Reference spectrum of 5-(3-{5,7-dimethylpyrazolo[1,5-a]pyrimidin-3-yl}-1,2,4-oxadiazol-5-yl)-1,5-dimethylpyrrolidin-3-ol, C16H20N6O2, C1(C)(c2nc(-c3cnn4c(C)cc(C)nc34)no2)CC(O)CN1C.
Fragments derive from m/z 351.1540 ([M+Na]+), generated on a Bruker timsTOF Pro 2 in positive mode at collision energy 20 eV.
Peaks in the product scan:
+++ (>30%): 114.0919 [C6H12NO+] / 195.0647 / 238.0708 [C10H9N5NaO+] / 351.1544 [C16H20N6NaO2+]. ++ (5-30%): 210.0771 [C11H8N5+]. + (<5%): 96.0815 [C6H10N+] / 136.0737 [C6H11NNaO+].
CCS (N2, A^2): 252.1
